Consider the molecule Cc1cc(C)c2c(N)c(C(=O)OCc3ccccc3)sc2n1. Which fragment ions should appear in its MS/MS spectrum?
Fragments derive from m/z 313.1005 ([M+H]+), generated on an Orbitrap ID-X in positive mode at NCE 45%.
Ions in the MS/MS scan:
91.0540:57[C7H7+] 145.0759:5 150.0370:4 151.0448:2 177.0481:63[C9H9N2S+] 178.0559:95[C9H10N2S+] 205.0430:100[C10H9N2OS+] 222.0459:3[C10H10N2O2S+] 269.1109:9[C16H17N2S+] 295.0900:2[C17H15N2OS+] 313.1008:10[C17H17N2O2S+]
